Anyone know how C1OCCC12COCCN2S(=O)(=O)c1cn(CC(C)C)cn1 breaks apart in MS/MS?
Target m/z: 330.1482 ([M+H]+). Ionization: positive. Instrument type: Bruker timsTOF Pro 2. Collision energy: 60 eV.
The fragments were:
MODERATE | 80.050 81.059 82.066 84.082 87.002 94.067 96.081 98.062 107.061 112.076 114.997 123.092 124.100
MAJOR | 83.050 130.992 187.054
CCS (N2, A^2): 174.0
